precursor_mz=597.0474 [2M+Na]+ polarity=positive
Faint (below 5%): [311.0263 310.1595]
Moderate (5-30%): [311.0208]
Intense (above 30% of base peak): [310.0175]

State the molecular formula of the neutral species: C11H13NO4S2. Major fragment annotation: 310.0175 C11H13NNaO4S2+. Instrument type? Bruker timsTOF Pro 2. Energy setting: 60 eV. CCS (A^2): 217.0.
